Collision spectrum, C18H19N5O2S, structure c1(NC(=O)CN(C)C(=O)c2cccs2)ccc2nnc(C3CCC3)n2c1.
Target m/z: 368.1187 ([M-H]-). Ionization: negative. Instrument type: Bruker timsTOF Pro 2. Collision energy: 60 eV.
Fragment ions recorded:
82.9960 38
136.9947 6
157.0525 81
159.0684 100
185.0470 19
185.0835 6
198.0543 26
241.0602 10
